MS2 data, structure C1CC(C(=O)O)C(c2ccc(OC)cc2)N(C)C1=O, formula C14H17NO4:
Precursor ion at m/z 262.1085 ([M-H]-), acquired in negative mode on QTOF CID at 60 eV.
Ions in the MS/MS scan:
(145.0655, 1.000) (143.0501, 0.464) (130.0422, 0.184) (119.0500, 0.066)
